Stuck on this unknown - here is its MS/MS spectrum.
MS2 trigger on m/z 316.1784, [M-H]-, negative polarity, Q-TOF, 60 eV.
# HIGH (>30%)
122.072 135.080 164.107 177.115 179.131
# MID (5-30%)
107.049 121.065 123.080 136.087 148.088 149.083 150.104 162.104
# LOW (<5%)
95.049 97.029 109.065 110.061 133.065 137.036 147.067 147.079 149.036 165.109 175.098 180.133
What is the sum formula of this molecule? C16H23N5O2. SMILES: CCc1nc(C2CCN(C(=O)c3c(C)noc3CC)CC2)n[nH]1.
